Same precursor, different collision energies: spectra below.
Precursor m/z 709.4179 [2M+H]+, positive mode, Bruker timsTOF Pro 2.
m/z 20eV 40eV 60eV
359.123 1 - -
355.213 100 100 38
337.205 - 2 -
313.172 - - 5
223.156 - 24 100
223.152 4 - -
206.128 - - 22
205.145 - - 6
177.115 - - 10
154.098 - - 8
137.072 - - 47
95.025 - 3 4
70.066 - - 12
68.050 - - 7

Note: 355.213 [C20H27N4O2+] is the top peak at low CE, replaced by 223.156 [C11H19N4O+] once the energy is high.
Q: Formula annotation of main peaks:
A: 355.213 C20H27N4O2+, 223.156 C11H19N4O+, 206.128 C11H16N3O+, 177.115 C9H13N4+, 137.072 C7H9N2O+, 70.066 C4H8N+
Q: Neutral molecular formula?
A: C20H26N4O2
Q: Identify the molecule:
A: N-[1-(3-phenylpropanoyl)pyrrolidin-3-yl]-1-(propan-2-yl)-1H-imidazole-4-carboxamide
Q: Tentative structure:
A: CC(C)n1cnc(C(=O)NC2CCN(C(=O)CCc3ccccc3)C2)c1
